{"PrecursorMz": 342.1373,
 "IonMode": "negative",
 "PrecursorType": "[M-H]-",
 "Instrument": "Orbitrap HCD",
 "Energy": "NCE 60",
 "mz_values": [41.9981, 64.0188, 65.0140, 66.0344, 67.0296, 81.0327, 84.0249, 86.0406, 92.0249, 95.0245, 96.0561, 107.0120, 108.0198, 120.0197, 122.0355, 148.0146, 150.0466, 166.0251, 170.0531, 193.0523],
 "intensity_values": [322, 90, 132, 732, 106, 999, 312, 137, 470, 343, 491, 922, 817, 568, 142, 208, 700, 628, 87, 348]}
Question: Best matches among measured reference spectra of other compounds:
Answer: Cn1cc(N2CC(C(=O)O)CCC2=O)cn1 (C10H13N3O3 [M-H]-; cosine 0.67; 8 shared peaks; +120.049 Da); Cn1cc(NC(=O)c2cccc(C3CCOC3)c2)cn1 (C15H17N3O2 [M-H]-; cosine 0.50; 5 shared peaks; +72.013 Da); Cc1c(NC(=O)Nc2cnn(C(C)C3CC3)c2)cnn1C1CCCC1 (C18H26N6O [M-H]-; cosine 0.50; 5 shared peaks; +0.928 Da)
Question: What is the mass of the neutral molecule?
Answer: 343.1456
Question: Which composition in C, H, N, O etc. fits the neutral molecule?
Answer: C14H19F2N5O3
Question: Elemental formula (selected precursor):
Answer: C14H18F2N5O3-
Question: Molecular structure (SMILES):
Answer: FC1(F)CCN(C(=O)Nc2cnn(CC(=O)N3CCOCC3)c2)C1
